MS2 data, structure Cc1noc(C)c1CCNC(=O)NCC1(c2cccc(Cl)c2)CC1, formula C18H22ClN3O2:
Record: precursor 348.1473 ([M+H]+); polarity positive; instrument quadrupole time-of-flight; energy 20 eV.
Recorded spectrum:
ABUNDANT [>30%]: 124.0760 [C7H10NO+] 141.1026 [C7H13N2O+] 182.0736 [C10H13ClN+] | LESS ABUNDANT [5-30%]: 165.0468 [C10H10Cl+] 167.0816 [C8H11N2O2+] 184.1083 [C8H14N3O2+] 348.1474 [C18H23ClN3O2+]
Collision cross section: 171.8
